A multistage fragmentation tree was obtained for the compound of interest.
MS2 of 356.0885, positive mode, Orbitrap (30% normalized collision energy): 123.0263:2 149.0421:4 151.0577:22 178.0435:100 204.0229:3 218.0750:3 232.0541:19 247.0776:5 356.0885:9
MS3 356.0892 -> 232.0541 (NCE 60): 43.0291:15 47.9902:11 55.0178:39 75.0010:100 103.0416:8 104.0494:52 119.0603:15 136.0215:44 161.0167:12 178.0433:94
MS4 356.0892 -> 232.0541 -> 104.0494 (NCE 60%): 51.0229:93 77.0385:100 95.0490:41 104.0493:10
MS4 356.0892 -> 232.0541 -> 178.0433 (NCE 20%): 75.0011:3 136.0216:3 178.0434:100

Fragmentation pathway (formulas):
C18H18N3OS2+ -(C7H8S)-> C11H10N3OS+ -(C3H2O)-> C8H8N3S+
Q: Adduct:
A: [M+H]+
Q: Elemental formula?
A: C18H17N3OS2
Q: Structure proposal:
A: CCC(Sc1ccccc1)C(=O)Nc1nnc(-c2ccccc2)s1
